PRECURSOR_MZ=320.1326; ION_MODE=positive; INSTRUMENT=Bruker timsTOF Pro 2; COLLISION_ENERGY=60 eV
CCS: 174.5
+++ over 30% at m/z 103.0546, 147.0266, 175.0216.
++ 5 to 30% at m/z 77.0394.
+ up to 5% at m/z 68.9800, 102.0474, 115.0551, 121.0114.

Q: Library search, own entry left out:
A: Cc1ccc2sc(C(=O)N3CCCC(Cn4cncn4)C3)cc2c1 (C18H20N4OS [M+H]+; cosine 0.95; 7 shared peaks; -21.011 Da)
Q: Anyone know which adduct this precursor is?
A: [M+H]+
Q: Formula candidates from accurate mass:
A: C14H20ClF2N3O (-3.0 ppm), C17H21NO3S (+3.5 ppm), C9H20ClF2N5O3 (+9.6 ppm); 39 CHNOPSFCl formulas within 10 ppm
Q: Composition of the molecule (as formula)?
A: C17H21NO3S
Q: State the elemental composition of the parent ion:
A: C17H22NO3S+
Q: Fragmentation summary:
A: 175.0216 C10H7OS+; 147.0266 C9H7S+; 77.0394 C6H5+
Q: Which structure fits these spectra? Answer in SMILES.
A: COCCC1COCCN1C(=O)c1cc2cc(C)ccc2s1
